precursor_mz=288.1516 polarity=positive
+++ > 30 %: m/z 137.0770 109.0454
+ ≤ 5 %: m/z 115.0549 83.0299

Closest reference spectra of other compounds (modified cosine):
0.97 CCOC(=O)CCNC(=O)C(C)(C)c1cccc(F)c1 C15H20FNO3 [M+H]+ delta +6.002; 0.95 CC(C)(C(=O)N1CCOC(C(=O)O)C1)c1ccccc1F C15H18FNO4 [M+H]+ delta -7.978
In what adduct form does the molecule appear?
[M+H]+
If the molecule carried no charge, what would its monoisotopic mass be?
287.1434
Possible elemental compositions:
C16H18FN3O (+3.2 ppm), C10H20F3N3O3 (-4.7 ppm), C19H17N3 (+7.2 ppm); 16 CHNOPSFCl formulas within 10 ppm
What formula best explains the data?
C16H18FN3O
SMILES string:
c1ccc(C(C)(C)C(=O)N2CC(n3ccnc3)C2)c(F)c1
Which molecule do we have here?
2-(2-fluorophenyl)-1-[3-(1H-imidazol-1-yl)azetidin-1-yl]-2-methylpropan-1-one
Which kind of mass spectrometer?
Bruker timsTOF Pro 2
CE:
40 eV
Collision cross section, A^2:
167.1
